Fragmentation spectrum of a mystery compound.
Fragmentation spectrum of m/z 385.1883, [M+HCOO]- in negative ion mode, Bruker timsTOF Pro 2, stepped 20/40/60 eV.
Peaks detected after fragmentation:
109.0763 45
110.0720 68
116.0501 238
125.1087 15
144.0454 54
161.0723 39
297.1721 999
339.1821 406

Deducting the [M+HCOO]- adduct from the precursor gives 385.1883 - 44.9982 = 340.1901 Da.
Accurate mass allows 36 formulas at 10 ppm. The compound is C19H24N4O2 (+0.5 ppm, 10 rings plus double bonds).
My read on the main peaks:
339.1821 C19H23N4O2-, loss of formic acid from the adduct (CH2O2)
297.1721 C17H21N4O-, loss of C3H4O3
161.0723 C9H9N2O-, loss of C11H16N2O3
144.0454 C9H6NO-, loss of C11H19N3O3
116.0501 C8H6N-, loss of C12H19N3O4
110.0720 C5H8N3-, loss of C15H17NO4
109.0763 C6H9N2-, loss of C14H16N2O4
Structural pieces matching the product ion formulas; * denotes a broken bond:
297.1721 *N1c2ccccc2CC1C(=O)NC(C)c1cnn(C(C)C)c1
161.0723 *NC(=O)C1Cc2ccccc2N1*
116.0501 *C1Cc2ccccc2N1*
110.0720 *NC(C)c1cnn(*)c1
Formula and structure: C19H24N4O2; CC(=O)N1c2ccccc2CC1C(=O)NC(C)c1cnn(C(C)C)c1
